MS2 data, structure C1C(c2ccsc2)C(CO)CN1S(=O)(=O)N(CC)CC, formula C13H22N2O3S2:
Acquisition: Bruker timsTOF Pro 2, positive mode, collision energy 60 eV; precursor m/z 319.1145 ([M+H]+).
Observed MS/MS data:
123.0266 100 C7H7S+
97.0110 50 C5H5S+
79.0547 26
79.9807 18 H2NO2S+
77.0391 16
135.0264 8 C8H7S+
134.0187 7 C8H6S+
91.0546 7
109.0106 4 C6H5S+
137.0419 4 C8H9S+
111.0261 4 C6H7S+
115.0541 4
147.0266 4 C9H7S+
103.0549 4
72.0810 4 C4H10N+
